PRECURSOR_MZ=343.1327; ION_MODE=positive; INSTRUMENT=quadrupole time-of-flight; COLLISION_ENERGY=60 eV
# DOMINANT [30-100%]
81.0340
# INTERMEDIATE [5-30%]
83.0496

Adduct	[M+H]+
Formula	C15H22N2O5S
Fragments	83.0496 C5H7O+; 81.0340 C5H5O+
Smiles	C1COC(CS(=O)(=O)NCc2ccco2)CN1C(=O)C1CC1C
